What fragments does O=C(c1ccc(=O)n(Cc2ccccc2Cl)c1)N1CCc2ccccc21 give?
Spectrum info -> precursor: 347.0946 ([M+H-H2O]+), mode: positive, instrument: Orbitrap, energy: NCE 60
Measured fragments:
96.0801:94 70.0648:999 67.0538:168 58.0648:249 56.0492:434 55.0540:115 44.0493:93 43.0176:114 42.0337:143
